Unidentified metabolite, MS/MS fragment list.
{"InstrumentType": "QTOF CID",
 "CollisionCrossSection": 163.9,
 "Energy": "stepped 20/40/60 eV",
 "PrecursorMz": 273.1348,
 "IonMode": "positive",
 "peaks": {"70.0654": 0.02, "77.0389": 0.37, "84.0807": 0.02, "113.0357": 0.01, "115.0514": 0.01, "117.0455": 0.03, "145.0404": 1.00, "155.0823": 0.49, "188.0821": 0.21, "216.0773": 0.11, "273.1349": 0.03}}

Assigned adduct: [M+H]+. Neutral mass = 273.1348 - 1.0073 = 272.1275 Da.
How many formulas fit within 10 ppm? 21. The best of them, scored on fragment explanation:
C6H18ClFN8O -0.3 ppm, 55%
C14H16N4O2 +0.7 ppm, 100%
C11H17FN4O3 -3.5 ppm, 41%
C9H17ClN8 +3.9 ppm, 67%
In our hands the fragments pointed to C14H16N4O2: +0.7 ppm, RDBE 9.
The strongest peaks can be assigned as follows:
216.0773 C11H10N3O2+, loss of C3H7N
188.0821 C10H10N3O+, loss of C4H7NO
145.0404 C8H5N2O+, loss of C6H12N2O
77.0389 C6H5+, loss of C8H12N4O2; phenyl
Formula C14H16N4O2 - structure CN(CC(=O)NC1CC1)c1nc(-c2ccccc2)no1.
